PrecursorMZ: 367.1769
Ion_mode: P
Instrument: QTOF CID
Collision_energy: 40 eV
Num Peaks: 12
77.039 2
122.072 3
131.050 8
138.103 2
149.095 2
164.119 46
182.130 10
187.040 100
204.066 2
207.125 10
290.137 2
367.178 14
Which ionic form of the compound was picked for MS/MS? [M+H]+
Neutral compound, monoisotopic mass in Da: 366.1692
Identify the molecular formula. C20H22N4O3
Annotated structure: CC(C)c1nc2n(n1)CC(NC(=O)c1ccc(Oc3ccccc3)o1)CC2
